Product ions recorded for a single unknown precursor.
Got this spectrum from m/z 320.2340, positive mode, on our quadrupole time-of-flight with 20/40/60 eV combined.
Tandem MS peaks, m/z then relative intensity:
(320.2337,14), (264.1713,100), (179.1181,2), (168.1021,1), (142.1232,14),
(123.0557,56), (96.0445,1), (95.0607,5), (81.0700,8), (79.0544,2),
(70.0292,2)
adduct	[M+H]+
neutral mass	319.2260
precursor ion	C18H30N3O2+
fragments	264.1713 C14H22N3O2+; 142.1232 C8H16NO+; 123.0557 C6H7N2O+; 95.0607 C5H7N2+; 81.0700 C6H9+
formula	C18H29N3O2
smiles	Cc1nn(C(C)(C)C)c(C)c1C(=O)N1CCOC2CCCCC21
